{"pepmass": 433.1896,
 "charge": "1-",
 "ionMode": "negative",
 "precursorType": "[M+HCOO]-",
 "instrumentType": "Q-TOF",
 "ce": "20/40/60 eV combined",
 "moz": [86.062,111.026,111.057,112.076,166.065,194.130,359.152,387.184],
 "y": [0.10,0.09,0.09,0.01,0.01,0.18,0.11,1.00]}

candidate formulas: C20H25FN4O3 (+0.8 ppm), C12H29FN6O5S (+2.5 ppm), C16H34Cl2N2O4 (+4.7 ppm), C17H35Cl2FN2S (+8.2 ppm); 88 CHNOPSFCl formulas within 10 ppm
formula: C20H25FN4O3
fragments: 387.184 C20H24FN4O3-, 359.152 C18H20FN4O3-, 194.130 C10H16N3O-, 111.026 C6H4FO-, 86.062 C4H8NO-
groups: urea; benzene ring; piperidine; aryl fluoride
smiles: CC(C)c1nc(C2CCN(C(=O)NC3CCOc4ccc(F)cc43)CC2)no1
